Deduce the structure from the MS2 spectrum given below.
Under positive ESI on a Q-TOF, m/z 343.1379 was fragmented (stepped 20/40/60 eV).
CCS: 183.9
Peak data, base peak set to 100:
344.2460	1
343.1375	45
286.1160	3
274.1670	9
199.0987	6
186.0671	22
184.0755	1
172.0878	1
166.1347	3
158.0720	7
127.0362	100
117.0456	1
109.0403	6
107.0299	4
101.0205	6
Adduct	[M+H]+
Neutral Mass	342.1292
Formula	C18H16F2N4O
Smiles	CN(Cc1ccc(F)c(F)c1)C(=O)c1ccc(-c2ncn(C)n2)cc1
Name	N-[(3,4-difluorophenyl)methyl]-N-methyl-4-(1-methyl-1H-1,2,4-triazol-3-yl)benzamide
